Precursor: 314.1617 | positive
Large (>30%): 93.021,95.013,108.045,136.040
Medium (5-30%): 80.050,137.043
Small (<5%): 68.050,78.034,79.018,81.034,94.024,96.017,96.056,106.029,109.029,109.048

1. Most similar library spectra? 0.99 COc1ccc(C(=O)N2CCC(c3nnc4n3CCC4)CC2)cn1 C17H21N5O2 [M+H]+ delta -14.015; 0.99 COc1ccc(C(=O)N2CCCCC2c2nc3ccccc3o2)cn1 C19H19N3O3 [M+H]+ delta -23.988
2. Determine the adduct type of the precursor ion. [M+H]+
3. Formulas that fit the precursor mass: C16H19N5O2 (+1.8 ppm), C11H19F4N5O (+5.9 ppm), C11H25FN3O4P (-7.2 ppm), C11H17F2N9 (-9.8 ppm), C14H29Cl2NO2 (-9.9 ppm); 28 CHNOPSFCl formulas within 10 ppm
4. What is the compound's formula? C16H19N5O2
5. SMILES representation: C(=O)(c1ccc(OC)nc1)N1CCC(Nc2cccnn2)CC1
6. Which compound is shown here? N-[1-(6-methoxypyridine-3-carbonyl)piperidin-4-yl]pyridazin-3-amine
7. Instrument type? Bruker timsTOF Pro 2
8. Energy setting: 60 eV
9. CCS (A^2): 174.8
